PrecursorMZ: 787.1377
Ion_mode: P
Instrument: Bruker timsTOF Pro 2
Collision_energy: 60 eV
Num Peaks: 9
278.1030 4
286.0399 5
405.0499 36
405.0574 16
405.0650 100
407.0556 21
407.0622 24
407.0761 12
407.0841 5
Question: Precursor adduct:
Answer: [2M+Na]+
Question: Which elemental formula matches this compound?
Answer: C17H19ClN2O4S
